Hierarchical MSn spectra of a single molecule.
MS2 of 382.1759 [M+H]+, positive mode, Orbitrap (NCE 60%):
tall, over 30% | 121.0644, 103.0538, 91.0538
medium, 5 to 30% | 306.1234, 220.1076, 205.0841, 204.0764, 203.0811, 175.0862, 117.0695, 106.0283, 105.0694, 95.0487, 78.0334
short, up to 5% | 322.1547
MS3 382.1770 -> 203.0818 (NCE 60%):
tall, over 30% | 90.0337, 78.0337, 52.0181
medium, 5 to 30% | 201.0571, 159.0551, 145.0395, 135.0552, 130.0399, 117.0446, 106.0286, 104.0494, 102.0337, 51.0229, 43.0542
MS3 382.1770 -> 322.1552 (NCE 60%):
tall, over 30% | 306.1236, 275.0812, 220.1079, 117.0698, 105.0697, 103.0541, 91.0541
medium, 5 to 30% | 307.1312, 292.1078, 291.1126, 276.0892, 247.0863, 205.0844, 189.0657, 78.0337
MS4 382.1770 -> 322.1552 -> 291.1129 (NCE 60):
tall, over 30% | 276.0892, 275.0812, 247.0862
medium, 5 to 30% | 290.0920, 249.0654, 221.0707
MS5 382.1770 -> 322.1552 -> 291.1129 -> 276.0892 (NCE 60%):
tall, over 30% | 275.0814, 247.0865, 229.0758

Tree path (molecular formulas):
C21H24N3O4+ -(C10H13NO2)-> C11H11N2O2+
C21H24N3O4+ -(C2H4O2)-> C19H20N3O2+ -(CH5N)-> C18H15N2O2+ -(CH3)-> C17H12N2O2+
Which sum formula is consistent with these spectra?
C21H23N3O4
SMILES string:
COC(=O)C(Cc1ccccc1)NC(=O)c1cc(C(C)C)nc2onc(C)c12
What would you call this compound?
EiM08-20111
